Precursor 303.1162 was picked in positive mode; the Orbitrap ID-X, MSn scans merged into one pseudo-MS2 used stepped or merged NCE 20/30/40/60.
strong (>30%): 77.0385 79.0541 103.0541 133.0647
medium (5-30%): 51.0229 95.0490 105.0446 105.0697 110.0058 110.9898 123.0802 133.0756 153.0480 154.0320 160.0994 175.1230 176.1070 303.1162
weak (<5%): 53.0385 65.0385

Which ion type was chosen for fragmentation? [M+H]+
Neutral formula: C16H18N2O2S
What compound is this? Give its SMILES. CCc1ccc(C(=O)NCCNC(=O)c2cccs2)cc1
